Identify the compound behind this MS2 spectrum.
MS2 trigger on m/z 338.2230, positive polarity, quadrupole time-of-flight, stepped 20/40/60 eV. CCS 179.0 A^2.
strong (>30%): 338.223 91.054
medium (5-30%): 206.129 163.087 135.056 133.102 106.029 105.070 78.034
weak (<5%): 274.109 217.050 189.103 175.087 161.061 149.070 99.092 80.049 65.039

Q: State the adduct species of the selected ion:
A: [M+H]+
Q: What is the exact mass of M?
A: 337.2154
Q: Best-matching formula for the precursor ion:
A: C21H28N3O+
Q: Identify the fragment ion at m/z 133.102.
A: C10H13+
Q: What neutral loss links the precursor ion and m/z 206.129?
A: C10H12
Q: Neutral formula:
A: C21H27N3O
Q: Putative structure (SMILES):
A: CC(C)(CN1CCCN(C(=O)c2ccncc2)CC1)c1ccccc1
